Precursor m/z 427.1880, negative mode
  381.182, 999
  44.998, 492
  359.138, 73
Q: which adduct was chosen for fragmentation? [M+HCOO]-
Monoisotopic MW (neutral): 382.1893
Candidate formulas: C17H29F3N2O2S (-1.0 ppm), C22H26N2O4 (+1.4 ppm), C12H27FN8O3S (-3.4 ppm), C18H30F3O3P (+3.5 ppm); 33 CHNOPSFCl formulas within 5 ppm
Suggest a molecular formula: C22H26N2O4
Fragmentation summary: 381.182 C22H25N2O4-
Functional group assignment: amide, lactam, methoxy, benzene ring
Inferred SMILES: CCOc1ccc(CC(=O)Nc2ccc(N3CCCCC3=O)c(OC)c2)cc1
Instrument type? Orbitrap ID-X
CE: NCE 20%
